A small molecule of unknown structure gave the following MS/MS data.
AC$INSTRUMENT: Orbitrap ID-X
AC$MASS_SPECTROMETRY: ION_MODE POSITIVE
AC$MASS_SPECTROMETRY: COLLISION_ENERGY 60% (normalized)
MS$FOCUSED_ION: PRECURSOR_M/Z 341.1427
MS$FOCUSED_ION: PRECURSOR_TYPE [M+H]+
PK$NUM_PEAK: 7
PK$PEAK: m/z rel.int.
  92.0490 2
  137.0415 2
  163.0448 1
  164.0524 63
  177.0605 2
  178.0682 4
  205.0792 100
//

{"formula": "C18H20N4OS", "smiles": "Cc1ccc(C)c2sc(N(C)CC(=O)NCc3cccnc3)nc12"}
